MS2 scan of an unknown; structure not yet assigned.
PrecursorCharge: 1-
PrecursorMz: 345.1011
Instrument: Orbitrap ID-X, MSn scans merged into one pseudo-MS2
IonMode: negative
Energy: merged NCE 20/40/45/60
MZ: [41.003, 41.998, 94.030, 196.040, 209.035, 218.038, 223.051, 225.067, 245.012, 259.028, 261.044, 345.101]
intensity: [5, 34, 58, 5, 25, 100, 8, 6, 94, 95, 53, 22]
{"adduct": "[M-H]-", "formula": "C18H19ClN2O3", "groups": "amide, benzene ring, pyridine, aryl chloride", "smiles": "Cc1ccc(Cl)cc1NC(=O)c1ccc(OC2CCOCC2)nc1", "name": "N-(5-chloro-2-methylphenyl)-6-(oxan-4-yloxy)pyridine-3-carboxamide"}
